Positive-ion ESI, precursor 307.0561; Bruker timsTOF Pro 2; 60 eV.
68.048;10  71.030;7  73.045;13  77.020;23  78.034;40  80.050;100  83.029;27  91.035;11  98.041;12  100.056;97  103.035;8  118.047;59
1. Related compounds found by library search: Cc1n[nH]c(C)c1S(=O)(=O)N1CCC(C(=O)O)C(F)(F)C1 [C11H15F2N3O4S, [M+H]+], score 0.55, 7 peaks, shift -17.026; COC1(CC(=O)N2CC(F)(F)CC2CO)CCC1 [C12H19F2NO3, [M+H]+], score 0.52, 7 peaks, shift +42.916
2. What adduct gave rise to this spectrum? [M+H]+
3. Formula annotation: C11H12F2N2O4S
4. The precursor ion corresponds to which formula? C11H13F2N2O4S+
5. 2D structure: O=C(O)c1ccc(S(=O)(=O)NCCC2CC2(F)F)cn1
6. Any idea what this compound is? 5-{[2-(2,2-difluorocyclopropyl)ethyl]sulfamoyl}pyridine-2-carboxylic acid
